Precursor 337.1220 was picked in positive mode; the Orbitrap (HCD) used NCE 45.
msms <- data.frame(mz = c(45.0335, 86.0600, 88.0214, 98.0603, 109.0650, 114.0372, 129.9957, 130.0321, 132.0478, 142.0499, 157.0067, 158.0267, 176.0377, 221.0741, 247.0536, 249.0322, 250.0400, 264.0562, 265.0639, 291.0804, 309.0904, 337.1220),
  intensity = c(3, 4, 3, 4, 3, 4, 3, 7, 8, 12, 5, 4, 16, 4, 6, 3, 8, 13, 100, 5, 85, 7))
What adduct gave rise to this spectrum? [M+H]+. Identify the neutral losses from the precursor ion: C2H4 (ethylene) to 309.0904. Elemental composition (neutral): C16H20N2O4S. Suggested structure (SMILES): O(C)c1ccc(N=c2sc(C(=O)OCC)c(C)n2CCO)cc1.
